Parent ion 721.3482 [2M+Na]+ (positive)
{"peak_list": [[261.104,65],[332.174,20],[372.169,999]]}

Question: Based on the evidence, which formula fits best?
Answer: C21H23N3O2
Question: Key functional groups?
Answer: amide, alcohol, benzene ring, pyrazole
Question: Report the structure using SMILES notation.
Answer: CCN(CCO)C(=O)c1cn(Cc2ccccc2)nc1-c1ccccc1
Question: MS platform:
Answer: Bruker timsTOF Pro 2
Question: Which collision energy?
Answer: 60 eV
Question: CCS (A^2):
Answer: 266.9
